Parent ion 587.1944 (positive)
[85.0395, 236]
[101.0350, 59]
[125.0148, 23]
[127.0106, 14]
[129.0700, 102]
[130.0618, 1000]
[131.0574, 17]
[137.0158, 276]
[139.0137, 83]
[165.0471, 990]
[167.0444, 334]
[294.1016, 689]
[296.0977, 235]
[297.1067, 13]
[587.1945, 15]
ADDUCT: [2M+H]+
FORMULA: C14H16ClN3O2
FRAGMENTS: 165.0471 C10H10Cl+, 137.0158 C8H6Cl+, 130.0618 C4H8N3O2+, 129.0700 C10H9+, 85.0395 C3H5N2O+
SMILES: O=C1NCC(C(=O)NC2(c3ccc(Cl)cc3)CCC2)N1
INSTRUMENT: Bruker timsTOF Pro 2
COLLISION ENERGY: stepped 20/40/60 eV
CCS: 219.1
